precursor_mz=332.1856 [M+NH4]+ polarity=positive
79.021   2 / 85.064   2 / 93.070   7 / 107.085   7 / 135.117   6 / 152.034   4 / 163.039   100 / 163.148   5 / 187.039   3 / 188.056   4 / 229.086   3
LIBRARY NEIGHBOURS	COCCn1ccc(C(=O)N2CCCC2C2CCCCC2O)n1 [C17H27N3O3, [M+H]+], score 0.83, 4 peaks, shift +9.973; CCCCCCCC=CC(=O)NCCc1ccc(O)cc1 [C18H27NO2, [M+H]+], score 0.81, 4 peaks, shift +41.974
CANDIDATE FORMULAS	C19H22O4 (-0.1 ppm), C9H20F2N6O4 (+1.2 ppm), C11H26N2O6S (+2.0 ppm), C12H19F5N4 (-3.9 ppm), C20H18N4 (-4.4 ppm); 19 CHNOPSFCl formulas within 5 ppm
FORMULA	C19H22O4
FRAGMENTS	229.086 C14H13O3+, 163.039 C9H7O3+, 135.117 C10H15+, 107.085 C8H11+, 93.070 C7H9+
CLASS	Terpene lactones
NP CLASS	Shikimates and Phenylpropanoids; Coumarins; Simple coumarins
SMILES	CC(C)=CC(O)CC(C)=CCOc1ccc2ccc(=O)oc2c1
NAME	Anisocoumarin h
INSTRUMENT	Orbitrap ID-X
COLLISION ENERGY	30% (normalized)
